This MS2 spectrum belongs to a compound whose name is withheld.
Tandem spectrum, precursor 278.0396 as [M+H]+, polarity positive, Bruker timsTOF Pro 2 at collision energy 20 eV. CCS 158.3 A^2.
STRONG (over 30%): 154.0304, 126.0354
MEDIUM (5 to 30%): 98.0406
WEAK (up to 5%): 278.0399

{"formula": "C12H8FN3O2S", "name": "5-fluoro-1-{[3-(thiophen-3-yl)-1,2,4-oxadiazol-5-yl]methyl}-1,2-dihydropyridin-2-one", "smiles": "O=c1ccc(F)cn1Cc1nc(-c2ccsc2)no1"}
